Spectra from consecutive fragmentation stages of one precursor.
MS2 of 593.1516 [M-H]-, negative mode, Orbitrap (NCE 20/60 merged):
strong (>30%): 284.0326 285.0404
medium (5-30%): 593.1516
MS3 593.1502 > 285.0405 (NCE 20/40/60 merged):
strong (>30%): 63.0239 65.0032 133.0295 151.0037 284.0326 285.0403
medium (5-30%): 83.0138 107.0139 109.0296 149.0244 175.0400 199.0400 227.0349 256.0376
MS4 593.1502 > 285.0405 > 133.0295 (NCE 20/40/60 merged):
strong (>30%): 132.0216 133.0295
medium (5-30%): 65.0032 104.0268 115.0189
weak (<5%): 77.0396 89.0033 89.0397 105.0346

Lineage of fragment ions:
C27H29O15- -(C12H20O9)-> C15H9O6- -(C7H4O4)-> C8H5O2-
- Neutral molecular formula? C27H30O15
- NP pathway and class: Shikimates and Phenylpropanoids; Flavonoids
- SMILES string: C1(O)C(O)C(C)OC(OC2C(Oc3cc(O)c4c(=O)cc(-c5ccc(O)c(O)c5)oc4c3)OC(CO)C(O)C2O)C1O
- Annotated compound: Lonicerin
- Known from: Cynara cardunculus, Mentha x piperita, Lonicera japonica and 17 more
